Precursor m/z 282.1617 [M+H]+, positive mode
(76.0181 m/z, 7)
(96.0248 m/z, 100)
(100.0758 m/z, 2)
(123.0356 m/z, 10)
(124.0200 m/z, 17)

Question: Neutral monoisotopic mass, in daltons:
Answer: 281.1540
Question: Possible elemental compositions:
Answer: C16H24ClNO (-0.8 ppm), C14H20FN3O2 (+1.7 ppm), C11H21F2N3O3 (-2.4 ppm), C9H21ClFN7 (+4.7 ppm), C17H19N3O (+5.7 ppm); 12 CHNOPSFCl formulas within 10 ppm
Question: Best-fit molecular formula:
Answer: C14H20FN3O2
Question: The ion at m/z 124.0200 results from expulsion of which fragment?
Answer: C8H18N2O
Question: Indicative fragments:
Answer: 100.0758 = methylene-morpholinium
Question: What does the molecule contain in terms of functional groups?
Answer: amide, tertiary amine, pyridine, morpholine, aryl fluoride
Question: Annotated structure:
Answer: CC(CNC(=O)c1ccc(F)cn1)CN1CCOCC1
Question: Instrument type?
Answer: Bruker timsTOF Pro 2
Question: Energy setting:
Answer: 60 eV
Question: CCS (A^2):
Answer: 161.7
